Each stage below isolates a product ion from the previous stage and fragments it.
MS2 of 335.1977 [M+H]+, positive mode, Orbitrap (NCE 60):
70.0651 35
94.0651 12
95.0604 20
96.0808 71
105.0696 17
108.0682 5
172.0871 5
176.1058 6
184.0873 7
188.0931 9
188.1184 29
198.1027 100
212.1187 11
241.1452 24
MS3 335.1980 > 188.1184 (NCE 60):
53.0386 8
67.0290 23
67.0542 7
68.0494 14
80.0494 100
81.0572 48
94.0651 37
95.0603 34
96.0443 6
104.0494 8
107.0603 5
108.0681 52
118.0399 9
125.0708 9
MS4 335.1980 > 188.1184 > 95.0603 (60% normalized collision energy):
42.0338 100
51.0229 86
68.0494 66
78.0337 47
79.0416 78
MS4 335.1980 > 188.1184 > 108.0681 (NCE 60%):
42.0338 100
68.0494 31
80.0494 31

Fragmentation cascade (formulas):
C19H23N6+ -(C8H9N3)-> C11H14N3+ -(C6H7N)-> C5H7N2+
C19H23N6+ -(C8H9N3)-> C11H14N3+ -(C5H6N)-> C6H8N2+
Neutral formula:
C19H22N6
In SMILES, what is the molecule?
c1(C)ccnc(CN2CCC(c3nc(-c4ccccc4)n[nH]3)CC2)n1
